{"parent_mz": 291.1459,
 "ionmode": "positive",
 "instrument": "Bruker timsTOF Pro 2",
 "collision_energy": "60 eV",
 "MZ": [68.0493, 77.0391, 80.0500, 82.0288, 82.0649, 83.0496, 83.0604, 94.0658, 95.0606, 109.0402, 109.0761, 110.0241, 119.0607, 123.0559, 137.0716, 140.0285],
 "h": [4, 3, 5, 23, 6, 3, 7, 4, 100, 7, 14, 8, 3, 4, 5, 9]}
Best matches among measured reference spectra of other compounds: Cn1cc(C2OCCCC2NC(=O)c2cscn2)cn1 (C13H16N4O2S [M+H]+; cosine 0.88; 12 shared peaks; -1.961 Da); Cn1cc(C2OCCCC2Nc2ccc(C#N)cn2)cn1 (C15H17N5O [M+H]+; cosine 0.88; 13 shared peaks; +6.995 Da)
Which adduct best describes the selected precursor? [M+H]+
What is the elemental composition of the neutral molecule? C14H18N4O3
Rings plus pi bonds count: 8
Putative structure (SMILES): Cc1cc(C(=O)NC2CCCOC2c2cnn(C)c2)on1
